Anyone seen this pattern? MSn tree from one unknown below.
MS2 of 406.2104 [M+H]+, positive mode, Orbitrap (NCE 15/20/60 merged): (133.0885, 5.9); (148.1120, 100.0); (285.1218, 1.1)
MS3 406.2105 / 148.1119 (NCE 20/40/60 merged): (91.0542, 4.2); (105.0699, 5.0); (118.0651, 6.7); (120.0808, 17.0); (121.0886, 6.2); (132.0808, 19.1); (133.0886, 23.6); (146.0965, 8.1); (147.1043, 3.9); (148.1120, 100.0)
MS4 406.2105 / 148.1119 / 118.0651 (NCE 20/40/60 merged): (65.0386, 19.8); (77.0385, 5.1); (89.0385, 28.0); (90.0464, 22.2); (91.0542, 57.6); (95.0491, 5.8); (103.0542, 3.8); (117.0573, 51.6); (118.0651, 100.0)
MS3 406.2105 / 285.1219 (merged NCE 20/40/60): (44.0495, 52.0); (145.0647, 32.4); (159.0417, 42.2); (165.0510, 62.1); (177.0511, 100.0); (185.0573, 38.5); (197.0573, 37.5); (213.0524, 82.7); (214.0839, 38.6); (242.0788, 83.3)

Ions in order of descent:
C22H27F3N3O+, minus C12H13F3N2O gives C10H14N+, minus C2H6 gives C8H8N+
C22H27F3N3O+, minus C8H11N gives C14H16F3N2O+
Which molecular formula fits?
C22H26F3N3O
Propose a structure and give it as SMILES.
CC(NC(=O)C1CNCC1c1ccc(C(F)(F)F)cc1)c1ccc(N(C)C)cc1
